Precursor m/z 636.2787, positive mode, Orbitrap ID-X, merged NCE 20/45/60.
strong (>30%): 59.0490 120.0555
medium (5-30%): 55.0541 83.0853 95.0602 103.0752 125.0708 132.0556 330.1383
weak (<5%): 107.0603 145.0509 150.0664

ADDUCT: [M]+
FORMULA: C30H43ClN5O8+
GROUPS: methoxy; aniline nitrogen; nitrile; guanidine; benzene ring; pyridine; aryl chloride
SMILES: COCCOCCOCCOCCOC(=O)OC[n+]1ccc(NC(=NCCCCCCOc2ccc(Cl)cc2)NC#N)cc1
NAME: Teglarinad
